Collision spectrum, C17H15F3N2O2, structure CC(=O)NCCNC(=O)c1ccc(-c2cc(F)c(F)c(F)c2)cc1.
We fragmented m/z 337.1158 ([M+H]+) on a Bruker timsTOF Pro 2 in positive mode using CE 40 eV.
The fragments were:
- major: 207.042,235.037
- moderate: 85.077,206.034,278.080
- minor: 86.060,187.036,277.096
CCS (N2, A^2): 181.7
